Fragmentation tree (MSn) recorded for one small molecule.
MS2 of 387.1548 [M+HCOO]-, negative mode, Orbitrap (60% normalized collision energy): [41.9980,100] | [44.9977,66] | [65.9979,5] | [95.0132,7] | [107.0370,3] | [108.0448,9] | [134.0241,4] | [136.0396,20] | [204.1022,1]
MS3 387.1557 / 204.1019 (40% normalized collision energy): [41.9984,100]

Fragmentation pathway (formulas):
C20H23N2O6-, minus C8H9NO4 gives C12H14NO2-
FORMULA: C19H22N2O4
SMILES: CC(O)(CCc1ccccc1)CNC(=O)Nc1ccc2c(c1)OCO2
